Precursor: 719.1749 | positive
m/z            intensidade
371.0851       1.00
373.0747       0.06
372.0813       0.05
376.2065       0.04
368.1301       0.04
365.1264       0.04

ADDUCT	[2M+Na]+
FORMULA	C17H17FN2O3S
INSTRUMENT	Bruker timsTOF Pro 2
COLLISION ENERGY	40 eV
CCS	259.7
